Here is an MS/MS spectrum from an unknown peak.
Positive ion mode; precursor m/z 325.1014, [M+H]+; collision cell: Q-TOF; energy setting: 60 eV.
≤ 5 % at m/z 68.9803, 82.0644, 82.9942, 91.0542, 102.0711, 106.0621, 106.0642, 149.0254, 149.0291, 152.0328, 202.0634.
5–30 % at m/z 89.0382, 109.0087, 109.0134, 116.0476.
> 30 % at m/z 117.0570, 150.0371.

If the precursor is [M+H]+, then M = 325.1014 - 1.0073 = 324.0941 Da.
Of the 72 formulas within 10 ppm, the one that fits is C15H17FN2O3S (-0.8 ppm, RDBE 8).
Assigned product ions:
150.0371 C8H8NS+, loss of C7H10FNO3
149.0291 C8H7NS+, loss of C7H11FNO3
117.0570 C8H7N+, loss of C7H11FNO3S
116.0476 C8H6N+, loss of C7H12FNO3S
109.0087 C6H2FO+, loss of C9H16N2O2S
89.0382 C7H5+, loss of C8H13FN2O3S
Assigned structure O=C1CSc2ccccc2N1CC(=O)N1CC(F)CC1CO; molecular formula C15H17FN2O3S.
